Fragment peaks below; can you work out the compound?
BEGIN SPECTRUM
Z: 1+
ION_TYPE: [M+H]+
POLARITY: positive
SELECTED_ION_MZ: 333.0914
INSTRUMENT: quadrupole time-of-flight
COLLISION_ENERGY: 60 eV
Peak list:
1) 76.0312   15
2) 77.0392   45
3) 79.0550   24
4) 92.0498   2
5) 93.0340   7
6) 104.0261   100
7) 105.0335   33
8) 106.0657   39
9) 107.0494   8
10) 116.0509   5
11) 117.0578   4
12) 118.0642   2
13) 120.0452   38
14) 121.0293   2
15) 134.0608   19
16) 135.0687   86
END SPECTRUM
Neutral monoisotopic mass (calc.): 332.0831. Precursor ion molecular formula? C16H17N2O4S+. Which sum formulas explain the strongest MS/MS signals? 135.0687 C8H9NO+; 134.0608 C8H8NO+; 120.0452 C7H6NO+; 106.0657 C7H8N+; 105.0335 C7H5O+; 104.0261 C7H4O+; 79.0550 C6H7+; 77.0392 C6H5+. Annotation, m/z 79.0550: C6H7+. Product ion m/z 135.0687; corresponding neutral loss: C8H8NO3S. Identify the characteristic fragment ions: 105.0335 = benzoyl, 77.0392 = phenyl. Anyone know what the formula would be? C16H16N2O4S. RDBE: 10. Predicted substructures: amide; aniline nitrogen; sulfonamide; benzene ring. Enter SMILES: CNC(=O)c1ccc(S(=O)(=O)N2CCOc3ccccc32)cc1.
